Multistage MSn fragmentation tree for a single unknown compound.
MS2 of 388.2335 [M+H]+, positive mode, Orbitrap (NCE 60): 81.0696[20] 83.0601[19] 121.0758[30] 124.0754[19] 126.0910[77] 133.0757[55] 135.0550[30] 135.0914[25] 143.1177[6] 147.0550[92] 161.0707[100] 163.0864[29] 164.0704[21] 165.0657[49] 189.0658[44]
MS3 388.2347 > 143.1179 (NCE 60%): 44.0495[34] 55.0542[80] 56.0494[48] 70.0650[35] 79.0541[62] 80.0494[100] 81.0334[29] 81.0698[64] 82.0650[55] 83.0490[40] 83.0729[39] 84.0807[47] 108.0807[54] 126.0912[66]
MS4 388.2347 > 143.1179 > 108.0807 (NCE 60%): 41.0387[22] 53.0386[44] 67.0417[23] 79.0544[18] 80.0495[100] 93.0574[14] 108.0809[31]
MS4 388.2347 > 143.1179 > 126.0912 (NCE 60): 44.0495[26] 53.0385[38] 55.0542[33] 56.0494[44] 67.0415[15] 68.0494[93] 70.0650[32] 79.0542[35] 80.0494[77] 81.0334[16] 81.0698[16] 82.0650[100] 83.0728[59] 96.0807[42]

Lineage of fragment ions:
C20H30N5O3+ -(C13H15N3O2)-> C7H15N2O+ -(H5NO)-> C7H10N+
C20H30N5O3+ -(C13H15N3O2)-> C7H15N2O+ -(H3N)-> C7H12NO+
formula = C20H29N5O3
smiles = Cn1cncc1C1C(C(=O)N2CCCC(CC(N)=O)C2)CCC(=O)N1C1CC1
